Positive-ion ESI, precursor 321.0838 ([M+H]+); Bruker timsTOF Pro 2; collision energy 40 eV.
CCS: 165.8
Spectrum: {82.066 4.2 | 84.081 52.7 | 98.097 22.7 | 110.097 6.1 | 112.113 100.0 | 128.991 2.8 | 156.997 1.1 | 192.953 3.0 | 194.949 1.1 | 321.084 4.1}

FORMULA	C13H18ClFN2O2S
SMILES	CCN1CCCC1CNS(=O)(=O)c1cc(F)ccc1Cl
